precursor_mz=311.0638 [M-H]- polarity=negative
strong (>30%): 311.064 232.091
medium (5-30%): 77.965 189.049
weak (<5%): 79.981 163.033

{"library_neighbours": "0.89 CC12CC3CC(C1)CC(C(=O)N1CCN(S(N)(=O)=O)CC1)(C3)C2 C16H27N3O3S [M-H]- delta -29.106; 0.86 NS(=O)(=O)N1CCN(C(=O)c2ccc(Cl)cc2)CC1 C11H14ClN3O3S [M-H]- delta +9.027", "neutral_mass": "312.0715", "candidate_formulas": "C12H16N4O2S2 (-1.3 ppm), C17H13FN2OS (-7.0 ppm), C12H16F3O4P (-8.8 ppm); 74 CHNOPSFCl formulas within 10 ppm", "formula": "C12H16N4O2S2", "name": "4-(4-methyl-1,3-benzothiazol-2-yl)piperazine-1-sulfonamide", "smiles": "Cc1cccc2sc(N3CCN(S(N)(=O)=O)CC3)nc12", "instrument": "Bruker timsTOF Pro 2", "collision_energy": "20 eV", "ccs": "187.1"}
